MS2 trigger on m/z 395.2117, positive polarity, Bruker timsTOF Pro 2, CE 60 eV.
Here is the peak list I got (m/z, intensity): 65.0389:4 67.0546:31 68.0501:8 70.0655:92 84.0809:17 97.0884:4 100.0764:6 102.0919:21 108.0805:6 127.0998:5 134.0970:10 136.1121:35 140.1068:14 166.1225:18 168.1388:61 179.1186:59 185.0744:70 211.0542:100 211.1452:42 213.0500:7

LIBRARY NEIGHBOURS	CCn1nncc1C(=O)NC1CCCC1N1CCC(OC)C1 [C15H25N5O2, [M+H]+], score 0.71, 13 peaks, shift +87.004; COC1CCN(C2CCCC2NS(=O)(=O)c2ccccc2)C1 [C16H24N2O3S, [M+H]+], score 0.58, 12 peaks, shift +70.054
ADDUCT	[M+H]+
CANDIDATE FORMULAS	C19H30N4O3S (+1.4 ppm), C16H31FN4O4S (-1.5 ppm), C17H32FN2O5P (+2.9 ppm); 68 CHNOPSFCl formulas within 10 ppm
FORMULA	C19H30N4O3S
DIAGNOSTIC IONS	70.0655 = pyrrolinium (proline/pyrrolidine immonium)
GROUPS	methoxy; tertiary amine; urea; pyrrolidine; thiazole
SMILES	COC1CCN(C2CCCC2NC(=O)Nc2ncc(C3CCOCC3)s2)C1
